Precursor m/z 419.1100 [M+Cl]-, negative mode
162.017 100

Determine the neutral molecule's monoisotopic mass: 384.1409. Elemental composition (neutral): C17H19F3N4O3. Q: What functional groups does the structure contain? amide, pyridine, pyrazole, trifluoromethyl. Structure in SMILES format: CC1Cc2c(C(=O)NCCOc3ncccc3C(F)(F)F)n[nH]c2C(C)O1. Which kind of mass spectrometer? Orbitrap ID-X. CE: NCE 20.
